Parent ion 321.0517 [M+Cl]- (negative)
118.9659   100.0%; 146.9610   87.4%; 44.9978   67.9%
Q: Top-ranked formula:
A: C9H11FN6O4
Q: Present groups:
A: alcohol, pyrimidine
Q: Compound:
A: Azvudine
Q: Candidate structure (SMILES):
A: OCC1(N=[N+]=[N-])OC(n2ccc(N)nc2=O)C(F)C1O
Q: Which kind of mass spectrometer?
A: Orbitrap ID-X
Q: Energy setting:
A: 60% (normalized)
